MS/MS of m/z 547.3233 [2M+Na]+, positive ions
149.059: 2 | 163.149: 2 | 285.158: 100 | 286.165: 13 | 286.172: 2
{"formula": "C15H22N2O2", "fragments": "285.158 C15H22N2NaO2+", "rdbe": "6", "smiles": "O=C(N)C(C)NC(=O)Cc1ccc(CCCC)cc1", "instrument": "Bruker timsTOF Pro 2", "collision_energy": "stepped 20/40/60 eV", "ccs": "250.7"}
